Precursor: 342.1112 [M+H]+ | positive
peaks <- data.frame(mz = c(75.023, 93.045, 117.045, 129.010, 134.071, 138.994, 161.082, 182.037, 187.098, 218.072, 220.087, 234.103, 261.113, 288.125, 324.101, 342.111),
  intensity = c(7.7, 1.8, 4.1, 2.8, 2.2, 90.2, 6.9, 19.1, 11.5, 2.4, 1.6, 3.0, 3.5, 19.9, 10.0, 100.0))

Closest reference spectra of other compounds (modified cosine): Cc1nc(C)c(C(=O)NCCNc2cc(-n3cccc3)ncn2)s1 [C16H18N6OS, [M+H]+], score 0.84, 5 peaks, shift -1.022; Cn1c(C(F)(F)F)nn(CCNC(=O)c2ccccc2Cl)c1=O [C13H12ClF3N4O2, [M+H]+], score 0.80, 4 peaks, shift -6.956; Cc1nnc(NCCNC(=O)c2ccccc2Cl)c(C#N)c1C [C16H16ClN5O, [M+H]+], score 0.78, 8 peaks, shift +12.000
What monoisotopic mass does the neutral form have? 341.1043
Molecular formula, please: C17H16ClN5O
Translate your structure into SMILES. O=C(NCCNc1cc(-n2cccc2)ncn1)c1ccccc1Cl
Instrument: Orbitrap ID-X, MSn scans merged into one pseudo-MS2
Collision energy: merged NCE 15/20/30/40/60
